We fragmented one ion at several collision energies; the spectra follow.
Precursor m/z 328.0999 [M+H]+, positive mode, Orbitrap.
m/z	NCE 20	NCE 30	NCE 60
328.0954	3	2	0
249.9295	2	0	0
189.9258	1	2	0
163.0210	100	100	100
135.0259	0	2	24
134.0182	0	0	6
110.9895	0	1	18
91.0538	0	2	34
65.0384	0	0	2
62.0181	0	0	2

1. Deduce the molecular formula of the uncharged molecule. C18H17NO3S
2. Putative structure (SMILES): C(=O)(COc1ccccc1C)NCc1ccc(-c2cccs2)o1
